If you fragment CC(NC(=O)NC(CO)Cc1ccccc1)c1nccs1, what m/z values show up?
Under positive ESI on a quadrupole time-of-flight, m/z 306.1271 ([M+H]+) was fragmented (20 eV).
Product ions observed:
High, >30% at m/z 112.0219 [C5H6NS+],129.0484 [C5H9N2S+].
Mid, 5-30% at m/z 117.0703 [C9H9+],152.1073 [C9H14NO+],155.0276 [C6H7N2OS+].
Low, <5% at m/z 86.0065 [C3H4NS+],91.0548 [C7H7+].
Ion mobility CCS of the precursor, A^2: 168.1
